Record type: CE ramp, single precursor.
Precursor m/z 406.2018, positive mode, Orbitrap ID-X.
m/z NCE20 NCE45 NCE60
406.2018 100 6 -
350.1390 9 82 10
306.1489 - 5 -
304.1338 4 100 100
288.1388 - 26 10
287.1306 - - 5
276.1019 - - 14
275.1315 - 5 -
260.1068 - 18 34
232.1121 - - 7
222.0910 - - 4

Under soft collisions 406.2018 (C25H28NO4+) leads; under hard collisions 304.1338 (C20H18NO2+) leads.
Q: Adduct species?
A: [M+H]+
Q: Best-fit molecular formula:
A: C25H27NO4
Q: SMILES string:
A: Cc1nc2ccccc2c(-c2ccc3c(c2)CCCO3)c1C(OC(C)(C)C)C(=O)O
